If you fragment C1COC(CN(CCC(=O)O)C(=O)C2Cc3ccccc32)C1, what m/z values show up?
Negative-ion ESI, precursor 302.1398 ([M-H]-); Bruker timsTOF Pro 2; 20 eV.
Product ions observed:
103.0554,9 [C8H7-]; 119.0498,3 [C8H7O-]; 146.0609,3 [C9H8NO-]; 172.0979,86 [C8H14NO3-]; 175.0766,13; 230.1189,100 [C14H16NO2-]; 284.1297,4 [C17H18NO3-]; 302.1409,51 [C17H20NO4-]
Collision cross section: 178.9
